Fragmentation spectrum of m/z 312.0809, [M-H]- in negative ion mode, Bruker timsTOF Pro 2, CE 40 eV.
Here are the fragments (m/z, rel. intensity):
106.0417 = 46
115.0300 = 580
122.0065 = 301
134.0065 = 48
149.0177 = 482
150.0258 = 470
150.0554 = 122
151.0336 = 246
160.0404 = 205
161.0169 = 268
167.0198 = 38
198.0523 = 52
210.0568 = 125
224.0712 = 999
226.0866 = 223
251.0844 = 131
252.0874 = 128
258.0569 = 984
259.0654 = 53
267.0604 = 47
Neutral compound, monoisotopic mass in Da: 313.0885
Precursor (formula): C16H14N3O2S-
What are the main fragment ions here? 258.0569 C14H12NO2S-, 161.0169 C8H5N2S-, 150.0258 C7H6N2S-, 149.0177 C7H5N2S-, 122.0065 C6H4NS-
Annotate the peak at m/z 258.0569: C14H12NO2S-
Neutral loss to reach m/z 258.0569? C2H2N2
What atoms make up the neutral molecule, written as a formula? C16H15N3O2S
How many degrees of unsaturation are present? 11
List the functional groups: amide; phenol; aniline nitrogen; nitrile; benzene ring; thiophene
Structure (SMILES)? Cc1ccc(C(=O)N2CCc3c(sc(N)c3C#N)C2)cc1O
